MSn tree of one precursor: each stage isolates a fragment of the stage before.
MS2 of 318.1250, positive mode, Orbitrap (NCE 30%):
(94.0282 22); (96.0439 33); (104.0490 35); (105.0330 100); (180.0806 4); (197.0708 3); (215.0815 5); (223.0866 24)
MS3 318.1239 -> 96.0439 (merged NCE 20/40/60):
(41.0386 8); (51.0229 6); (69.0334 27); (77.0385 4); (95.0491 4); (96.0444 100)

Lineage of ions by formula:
C19H16N3O2+ -(C14H10N2O)-> C5H6NO+
Selected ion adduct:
[M+H]+
What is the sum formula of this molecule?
C19H15N3O2
Structure, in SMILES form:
O=C(NN=C(N=Cc1ccco1)c1ccccc1)c1ccccc1
